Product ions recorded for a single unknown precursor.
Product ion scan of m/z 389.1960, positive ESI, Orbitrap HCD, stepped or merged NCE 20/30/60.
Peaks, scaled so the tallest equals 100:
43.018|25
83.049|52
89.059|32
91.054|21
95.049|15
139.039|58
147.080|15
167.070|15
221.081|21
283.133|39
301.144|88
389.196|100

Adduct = [M+H]+
Formula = C22H28O6
Name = 7-desmethylcitreoviridin
Smiles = COc1cc(=O)oc(C=CC=CC=CC=CC2(C)OC(C)C(C)(O)C2O)c1C
Reported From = Aspergillus terreus
